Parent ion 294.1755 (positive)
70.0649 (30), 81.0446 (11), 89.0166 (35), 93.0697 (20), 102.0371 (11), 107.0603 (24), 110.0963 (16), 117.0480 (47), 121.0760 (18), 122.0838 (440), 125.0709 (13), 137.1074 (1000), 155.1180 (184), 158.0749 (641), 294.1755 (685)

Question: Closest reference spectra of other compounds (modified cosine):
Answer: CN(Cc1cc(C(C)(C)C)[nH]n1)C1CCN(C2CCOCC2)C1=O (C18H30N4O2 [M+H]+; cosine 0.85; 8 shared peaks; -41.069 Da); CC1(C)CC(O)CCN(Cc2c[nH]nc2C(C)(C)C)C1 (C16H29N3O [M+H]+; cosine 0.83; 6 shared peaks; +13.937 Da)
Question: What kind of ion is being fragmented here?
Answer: [M+H]+
Question: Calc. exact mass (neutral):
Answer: 293.1674
Question: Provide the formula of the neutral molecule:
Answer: C14H23N5S
Question: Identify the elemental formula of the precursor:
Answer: C14H24N5S+
Question: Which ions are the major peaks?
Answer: 158.0749 C6H12N3S+, 137.1074 C8H13N2+, 122.0838 C7H10N2+
Question: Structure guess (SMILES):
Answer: CCCc1nsc(N(C)Cc2cc(C(C)(C)C)n[nH]2)n1
Question: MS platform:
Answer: Orbitrap ID-X
Question: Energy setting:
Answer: merged NCE 20/30/60
